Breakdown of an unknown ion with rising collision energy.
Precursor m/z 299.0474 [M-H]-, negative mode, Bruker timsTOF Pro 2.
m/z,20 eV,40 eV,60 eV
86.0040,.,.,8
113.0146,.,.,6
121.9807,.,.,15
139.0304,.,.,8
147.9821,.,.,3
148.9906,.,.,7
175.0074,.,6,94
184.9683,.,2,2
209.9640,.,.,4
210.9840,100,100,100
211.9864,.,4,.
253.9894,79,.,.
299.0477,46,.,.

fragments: 253.9894 C10H6Cl2N3O-; 210.9840 C9H5Cl2N2-; 175.0074 C9H4ClN2-
formula: C12H14Cl2N4O
smiles: CC(NC(=O)N(C)C)c1nc2cc(Cl)c(Cl)cc2[nH]1
